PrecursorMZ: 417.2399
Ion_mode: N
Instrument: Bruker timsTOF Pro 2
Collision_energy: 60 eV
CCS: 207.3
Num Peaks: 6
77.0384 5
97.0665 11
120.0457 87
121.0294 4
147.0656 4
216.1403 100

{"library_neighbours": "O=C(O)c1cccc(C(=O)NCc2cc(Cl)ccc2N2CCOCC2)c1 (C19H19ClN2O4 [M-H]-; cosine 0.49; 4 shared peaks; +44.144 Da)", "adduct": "[M+HCOO]-", "formula": "C22H32N2O3", "precursor_ion": "C23H33N2O5-", "fragments": "216.1403 C14H18NO-; 120.0457 C7H6NO-; 97.0665 C6H9O-", "smiles": "CCC1(C(=O)NCC2CCCCC2O)CCN(C(=O)c2ccccc2)CC1", "name": "1-benzoyl-4-ethyl-N-[(2-hydroxycyclohexyl)methyl]piperidine-4-carboxamide"}
